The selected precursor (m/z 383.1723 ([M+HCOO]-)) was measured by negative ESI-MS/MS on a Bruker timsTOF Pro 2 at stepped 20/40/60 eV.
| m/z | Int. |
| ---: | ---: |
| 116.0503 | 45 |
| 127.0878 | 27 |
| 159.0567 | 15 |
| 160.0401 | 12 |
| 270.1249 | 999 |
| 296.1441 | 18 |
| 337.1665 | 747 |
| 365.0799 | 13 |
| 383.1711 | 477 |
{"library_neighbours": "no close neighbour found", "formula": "C19H22N4O2", "groups": "amide; nitrile; benzene ring; indole; pyrrolidine", "smiles": "N#CCCCn1cc(C(=O)N2CCC(CC(N)=O)C2)c2ccccc21", "name": "2-{1-[1-(3-cyanopropyl)-1H-indole-3-carbonyl]pyrrolidin-3-yl}acetamide"}
